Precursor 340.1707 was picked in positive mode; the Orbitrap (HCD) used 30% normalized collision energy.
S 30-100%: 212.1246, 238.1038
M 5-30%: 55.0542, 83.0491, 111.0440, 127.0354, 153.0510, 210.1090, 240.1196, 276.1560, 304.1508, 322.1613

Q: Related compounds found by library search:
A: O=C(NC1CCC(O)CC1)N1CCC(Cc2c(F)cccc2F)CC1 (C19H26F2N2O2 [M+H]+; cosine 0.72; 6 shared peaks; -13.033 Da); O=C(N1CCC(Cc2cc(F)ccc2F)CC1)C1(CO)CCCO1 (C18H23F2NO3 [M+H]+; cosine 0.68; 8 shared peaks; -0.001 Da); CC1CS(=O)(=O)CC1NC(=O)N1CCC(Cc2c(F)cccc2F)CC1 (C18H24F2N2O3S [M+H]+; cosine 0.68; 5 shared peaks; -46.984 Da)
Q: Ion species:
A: [M+H]+
Q: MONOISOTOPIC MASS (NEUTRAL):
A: 339.1646
Q: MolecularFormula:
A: C18H23F2NO3
Q: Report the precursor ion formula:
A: C18H24F2NO3+
Q: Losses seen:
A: H2O (water) to 322.1613, H4O2 (two waters) to 304.1508
Q: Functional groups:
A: amide; alcohol; benzene ring; piperidine; aryl fluoride
Q: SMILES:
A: O=C(C(O)C1(O)CCC1)N1CCC(Cc2cc(F)ccc2F)CC1
Q: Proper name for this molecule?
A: 1-{4-[(2,5-difluorophenyl)methyl]piperidin-1-yl}-2-hydroxy-2-(1-hydroxycyclobutyl)ethan-1-one
